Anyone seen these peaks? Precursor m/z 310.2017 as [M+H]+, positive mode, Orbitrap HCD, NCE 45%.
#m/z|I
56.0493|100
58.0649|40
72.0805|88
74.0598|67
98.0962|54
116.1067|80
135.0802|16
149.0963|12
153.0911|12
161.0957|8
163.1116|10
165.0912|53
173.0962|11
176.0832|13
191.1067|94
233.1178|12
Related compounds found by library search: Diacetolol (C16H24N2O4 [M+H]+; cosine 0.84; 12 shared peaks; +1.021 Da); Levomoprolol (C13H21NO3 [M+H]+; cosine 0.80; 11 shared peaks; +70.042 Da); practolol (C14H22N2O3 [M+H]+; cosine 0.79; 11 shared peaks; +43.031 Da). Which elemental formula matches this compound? C17H27NO4. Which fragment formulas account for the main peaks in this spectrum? 191.1067 C12H15O2+, 165.0912 C10H13O2+, 116.1067 C6H14NO+, 98.0962 C6H12N+, 74.0598 C3H8NO+, 72.0805 C4H10N+, 58.0649 C3H8N+, 56.0493 C3H6N+. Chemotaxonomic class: Phenol esters. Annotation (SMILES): CC(=O)Oc1c(C)cc(OCC(O)CNC(C)C)c(C)c1C. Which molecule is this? Metipranolol.
